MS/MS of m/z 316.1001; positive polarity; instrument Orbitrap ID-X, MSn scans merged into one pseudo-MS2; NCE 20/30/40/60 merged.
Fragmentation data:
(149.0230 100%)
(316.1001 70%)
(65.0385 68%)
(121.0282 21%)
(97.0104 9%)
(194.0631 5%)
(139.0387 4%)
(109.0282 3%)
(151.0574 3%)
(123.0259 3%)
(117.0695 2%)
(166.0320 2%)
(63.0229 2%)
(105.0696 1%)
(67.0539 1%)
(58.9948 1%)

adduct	[M+H]+
formula	C17H17NO3S
smiles	O=C(c1ccc2c(c1)OCO2)N1CCC(c2cccs2)CC1
